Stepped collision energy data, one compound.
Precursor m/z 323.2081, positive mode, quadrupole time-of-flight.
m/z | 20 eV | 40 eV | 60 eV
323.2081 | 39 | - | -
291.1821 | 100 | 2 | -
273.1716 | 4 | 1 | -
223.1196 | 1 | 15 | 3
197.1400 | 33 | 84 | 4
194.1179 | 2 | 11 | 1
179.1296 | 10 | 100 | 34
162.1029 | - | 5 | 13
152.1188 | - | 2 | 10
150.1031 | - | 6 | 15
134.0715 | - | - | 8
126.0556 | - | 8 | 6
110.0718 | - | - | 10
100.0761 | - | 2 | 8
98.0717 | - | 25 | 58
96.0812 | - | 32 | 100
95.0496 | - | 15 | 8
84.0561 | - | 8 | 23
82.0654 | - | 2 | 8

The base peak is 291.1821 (C15H23N4O2+) when the collision energy is low and 96.0812 (C6H10N+) when it is high.
1. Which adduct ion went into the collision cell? [M+H]+
2. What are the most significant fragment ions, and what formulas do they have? 291.1821 C15H23N4O2+, 223.1196 C10H15N4O2+, 197.1400 C9H17N4O+, 194.1179 C11H16NO2+, 179.1296 C9H15N4+, 162.1029 C9H12N3+, 150.1031 C8H12N3+, 110.0718 C5H8N3+
3. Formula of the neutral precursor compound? C16H26N4O3
4. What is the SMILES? COC1(CC(=O)N2CCCC(O)(Cc3nncn3C)C2)CCC1
